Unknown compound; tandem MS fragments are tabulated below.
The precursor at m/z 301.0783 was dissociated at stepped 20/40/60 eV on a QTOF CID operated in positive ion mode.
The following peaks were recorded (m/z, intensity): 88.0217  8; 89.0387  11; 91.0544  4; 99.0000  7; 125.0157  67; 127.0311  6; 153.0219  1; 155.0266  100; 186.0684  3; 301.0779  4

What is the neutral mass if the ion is [M+H]+? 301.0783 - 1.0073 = 300.0710 Da.
Accurate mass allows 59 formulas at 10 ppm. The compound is C13H17ClN2O2S (+3.7 ppm, 6 rings plus double bonds).
Main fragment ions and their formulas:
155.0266 C8H8ClO+, loss of C5H10N2OS
125.0157 C7H6Cl+, loss of C6H12N2O2S; chlorobenzyl
99.0000 C5H4Cl+, loss of C8H14N2O2S
89.0387 C7H5+, loss of C6H13ClN2O2S
88.0217 C3H6NS+, loss of C10H12ClNO2
Record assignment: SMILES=COc1ccc(Cl)cc1CN(C)C(=O)C1CSCN1; formula=C13H17ClN2O2S
